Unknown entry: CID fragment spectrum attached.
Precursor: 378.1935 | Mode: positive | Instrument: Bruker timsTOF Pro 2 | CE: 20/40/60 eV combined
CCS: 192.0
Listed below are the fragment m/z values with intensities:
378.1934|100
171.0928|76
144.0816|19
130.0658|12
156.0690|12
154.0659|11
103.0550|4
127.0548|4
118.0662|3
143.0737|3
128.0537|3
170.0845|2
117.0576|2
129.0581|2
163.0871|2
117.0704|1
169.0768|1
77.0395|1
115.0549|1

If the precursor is [M+H]+, then M = 378.1935 - 1.0073 = 377.1862 Da.
The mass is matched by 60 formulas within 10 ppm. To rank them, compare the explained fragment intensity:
C18H27N5O2S -6.2 ppm, 100%
C18H24FN5O3 -0.3 ppm, 98%
C19H28N3O3P -1.6 ppm, 98%
C20H28ClN3O2 -2.1 ppm, 98%
C21H23N5O2 +2.8 ppm, 98%
Fragments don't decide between C21H23N5O2 and C18H27N5O2S here. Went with C21H23N5O2 (+2.8 ppm, RDBE 13).
Observed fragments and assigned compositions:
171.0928 C11H11N2+, loss of C10H13N3O2
156.0690 C10H8N2+, loss of C11H16N3O2
154.0659 C11H8N+, loss of C10H16N4O2
130.0658 C9H8N+, loss of C12H16N4O2
118.0662 C8H8N+, loss of C13H16N4O2
Best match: Cc1ccn(-c2ccccc2CNC(=O)c2cc(N3CCOCC3)ccn2)n1 [C21H23N5O2]
